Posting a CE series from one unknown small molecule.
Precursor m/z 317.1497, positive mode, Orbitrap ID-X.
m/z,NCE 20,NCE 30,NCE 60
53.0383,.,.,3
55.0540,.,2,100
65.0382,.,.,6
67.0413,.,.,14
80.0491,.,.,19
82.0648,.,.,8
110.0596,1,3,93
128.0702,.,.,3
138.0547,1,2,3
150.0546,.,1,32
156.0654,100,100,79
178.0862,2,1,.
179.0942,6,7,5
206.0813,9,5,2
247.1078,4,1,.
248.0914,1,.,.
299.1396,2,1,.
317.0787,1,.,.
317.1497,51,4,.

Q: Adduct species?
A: [M+H]+
Q: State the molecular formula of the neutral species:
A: C17H20N2O4
Q: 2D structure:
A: CC1CN(C(=O)c2coc(CCC)n2)c2cc(OC)ccc2O1
